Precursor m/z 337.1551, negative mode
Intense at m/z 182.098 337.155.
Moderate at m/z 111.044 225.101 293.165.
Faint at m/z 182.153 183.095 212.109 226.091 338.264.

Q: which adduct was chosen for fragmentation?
[M-H]-
Deduce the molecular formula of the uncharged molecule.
C20H22N2O3
Structure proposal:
NCc1ccc(-c2cccc(C(=O)NC3CCC(C(=O)O)C3)c2)cc1
MS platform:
Bruker timsTOF Pro 2
Energy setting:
40 eV
Collision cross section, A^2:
193.1
